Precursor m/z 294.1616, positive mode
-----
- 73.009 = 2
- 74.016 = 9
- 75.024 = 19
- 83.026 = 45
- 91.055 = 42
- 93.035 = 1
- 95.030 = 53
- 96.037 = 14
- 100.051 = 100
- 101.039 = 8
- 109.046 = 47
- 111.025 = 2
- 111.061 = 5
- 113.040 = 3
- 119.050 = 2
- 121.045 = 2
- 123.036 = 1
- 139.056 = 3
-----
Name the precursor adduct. [M+H]+
Formulas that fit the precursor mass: C16H24NO2P (-0.5 ppm), C8H20FN9S (-1.1 ppm), C15H20FN3O2 (+1.3 ppm), C13H25FNO3P (-4.4 ppm), C14H25ClFNO2 (-5.0 ppm); 14 CHNOPSFCl formulas within 10 ppm
Formula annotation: C15H20FN3O2
Detected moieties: benzene ring, aryl fluoride
What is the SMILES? Cc1nn(C(C)(C)C)c(=O)n1CCOc1ccccc1F
Instrument: Bruker timsTOF Pro 2
Energy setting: 60 eV
Collision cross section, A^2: 166.8
